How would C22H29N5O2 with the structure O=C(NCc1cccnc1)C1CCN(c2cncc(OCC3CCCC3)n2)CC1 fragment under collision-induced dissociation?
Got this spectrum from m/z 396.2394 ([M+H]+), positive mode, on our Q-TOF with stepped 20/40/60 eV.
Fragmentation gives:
92.050 | 7 <C6H6N+>; 109.076 | 10 <C6H9N2+>; 124.051 | 51 <C5H6N3O+>; 135.093 | 2 <C8H11N2+>; 150.066 | 12 <C7H8N3O+>; 178.098 | 46 <C9H12N3O+>; 188.082 | 3 <C10H10N3O+>; 206.093 | 69 <C10H12N3O2+>; 288.170 | 3 <C16H22N3O2+>; 314.162 | 34 <C16H20N5O2+>; 396.240 | 100 <C22H30N5O2+>
